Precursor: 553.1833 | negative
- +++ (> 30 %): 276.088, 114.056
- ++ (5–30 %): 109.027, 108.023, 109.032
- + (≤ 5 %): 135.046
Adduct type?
[2M-H]-
Best-fit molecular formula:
C14H15NO5
Write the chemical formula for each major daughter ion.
114.056 C5H8NO2-, 109.032 C6H5O2-, 108.023 C6H4O2-
Structure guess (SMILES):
O=C(O)C1CCCN1C(=O)C1COc2ccccc2O1
Which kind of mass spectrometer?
Bruker timsTOF Pro 2
Collision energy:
stepped 20/40/60 eV
CCS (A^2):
222.2
